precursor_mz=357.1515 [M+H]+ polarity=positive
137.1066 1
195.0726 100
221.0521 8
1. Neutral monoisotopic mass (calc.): 356.1449
2. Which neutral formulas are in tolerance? C13H28N2O5S2 (+0.7 ppm), C19H18F2N4O (-1.8 ppm), C8H20F4N6O5 (+3.1 ppm); 35 CHNOPSFCl formulas within 5 ppm
3. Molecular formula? C19H18F2N4O
4. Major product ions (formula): 221.0521 C11H7F2N2O+, 195.0726 C10H9F2N2+
5. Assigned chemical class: Quinolines and derivatives / Haloquinolines
6. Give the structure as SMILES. Cc1cc(NC(=O)Nc2ccc(N(C)C)cc2)c2cc(F)cc(F)c2n1
7. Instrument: Orbitrap ID-X
8. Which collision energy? NCE 30%
